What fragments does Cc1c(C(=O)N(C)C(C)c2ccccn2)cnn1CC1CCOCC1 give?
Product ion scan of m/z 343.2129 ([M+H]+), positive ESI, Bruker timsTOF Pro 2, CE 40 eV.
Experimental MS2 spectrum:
81.0701:10[C6H9+] 99.0805:94[C6H11O+] 106.0651:8[C7H8N+] 109.0397:32[C5H5N2O+] 176.1183:17[C10H14N3+] 207.1130:100[C11H15N2O2+]
CCS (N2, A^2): 190.7
